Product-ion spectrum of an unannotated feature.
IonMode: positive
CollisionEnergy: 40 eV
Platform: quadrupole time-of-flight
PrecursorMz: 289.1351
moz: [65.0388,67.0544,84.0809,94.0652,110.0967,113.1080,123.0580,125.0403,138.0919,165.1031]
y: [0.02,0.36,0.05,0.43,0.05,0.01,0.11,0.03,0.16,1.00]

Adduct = [M+H]+
Formula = C16H17FN2O2
Smiles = N#CC1(C(=O)N2CCOc3cccc(F)c3C2)CCCC1
